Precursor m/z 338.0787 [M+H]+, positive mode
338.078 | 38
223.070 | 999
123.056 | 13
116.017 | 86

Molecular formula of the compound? C12H14F3N3O3S
Precursor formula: C12H15F3N3O3S+
Structure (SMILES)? Cc1csc(=O)n1CCc1nc(CCOCC(F)(F)F)no1
Instrument: Bruker timsTOF Pro 2
Collision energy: 20 eV
Collision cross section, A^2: 163.1
